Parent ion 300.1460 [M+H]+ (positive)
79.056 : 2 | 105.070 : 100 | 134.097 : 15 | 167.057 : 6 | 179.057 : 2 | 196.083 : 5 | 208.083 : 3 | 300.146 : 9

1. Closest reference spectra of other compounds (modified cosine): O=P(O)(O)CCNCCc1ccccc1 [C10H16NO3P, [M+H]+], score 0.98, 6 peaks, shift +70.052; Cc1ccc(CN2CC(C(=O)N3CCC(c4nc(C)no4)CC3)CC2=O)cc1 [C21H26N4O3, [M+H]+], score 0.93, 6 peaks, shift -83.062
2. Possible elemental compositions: C15H17N5O2 (+1.7 ppm), C12H21ClF3N3 (+3.7 ppm), C14H22ClN3O2 (-4.4 ppm), C11H25NO6S (-5.1 ppm), C13H16F3N5 (+9.8 ppm); 26 CHNOPSFCl formulas within 10 ppm
3. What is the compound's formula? C15H17N5O2
4. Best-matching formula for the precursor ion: C15H18N5O2+
5. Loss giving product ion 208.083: C7H8
6. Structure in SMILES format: Cc1ccc(CN2CC(C(=O)Nc3nnc[nH]3)CC2=O)cc1
7. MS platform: Bruker timsTOF Pro 2
8. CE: 20 eV
9. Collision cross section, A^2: 164.2
